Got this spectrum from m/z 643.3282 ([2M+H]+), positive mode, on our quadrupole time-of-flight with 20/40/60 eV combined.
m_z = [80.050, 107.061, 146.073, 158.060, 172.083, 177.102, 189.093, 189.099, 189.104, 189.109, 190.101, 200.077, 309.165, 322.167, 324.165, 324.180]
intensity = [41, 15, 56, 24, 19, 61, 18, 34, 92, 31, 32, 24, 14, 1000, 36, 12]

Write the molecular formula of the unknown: C18H19N5O
Name: 4-methyl-2-({[(2R,3S)-1-methyl-5-oxo-2-(pyridin-4-yl)pyrrolidin-3-yl]methyl}amino)pyridine-3-carbonitrile
Best-matching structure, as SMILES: Cc1ccnc(NCC2CC(=O)N(C)C2c2ccncc2)c1C#N
